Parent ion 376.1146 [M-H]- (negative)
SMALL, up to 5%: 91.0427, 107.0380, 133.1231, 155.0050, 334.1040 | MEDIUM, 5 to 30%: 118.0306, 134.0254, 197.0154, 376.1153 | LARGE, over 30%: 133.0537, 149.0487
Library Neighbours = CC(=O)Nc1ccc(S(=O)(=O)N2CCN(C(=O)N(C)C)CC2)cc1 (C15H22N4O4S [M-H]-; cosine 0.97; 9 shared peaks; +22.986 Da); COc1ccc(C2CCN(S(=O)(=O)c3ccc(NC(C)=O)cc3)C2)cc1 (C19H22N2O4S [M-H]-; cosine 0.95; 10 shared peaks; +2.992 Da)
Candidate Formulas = C18H20FN3O3S (+2.5 ppm), C11H17F2N9O2S (+6.6 ppm), C13H25ClFNO8 (-9.0 ppm); 111 CHNOPSFCl formulas within 10 ppm
Formula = C18H20FN3O3S
Smiles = CC(=O)Nc1ccc(S(=O)(=O)N2CCN(c3ccccc3F)CC2)cc1
Instrument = Bruker timsTOF Pro 2
Collision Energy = 40 eV
Ccs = 186.8
